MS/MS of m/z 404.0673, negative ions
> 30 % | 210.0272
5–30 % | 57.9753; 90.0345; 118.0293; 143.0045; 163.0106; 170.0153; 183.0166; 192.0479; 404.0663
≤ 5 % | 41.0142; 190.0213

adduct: [M-H]-
neutral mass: 405.0759
formula: C19H14F3N3O2S
smiles: FC(F)(F)c1cc(N2C(=O)C(C)(C)N(c3ccc(O)cc3)C2=S)ccc1C#N
instrument: Orbitrap ID-X, MSn scans merged into one pseudo-MS2
collision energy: NCE 20/30/40/60 merged
